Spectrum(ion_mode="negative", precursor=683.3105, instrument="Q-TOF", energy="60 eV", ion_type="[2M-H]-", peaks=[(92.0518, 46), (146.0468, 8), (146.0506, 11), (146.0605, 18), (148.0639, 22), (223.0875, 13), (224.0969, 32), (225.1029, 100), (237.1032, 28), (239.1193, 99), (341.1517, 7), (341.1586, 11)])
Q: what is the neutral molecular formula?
C19H22N2O4
Structure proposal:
Cc1ncc(C(=O)O)cc1C(=O)N(Cc1ccccc1)CC(C)(C)O
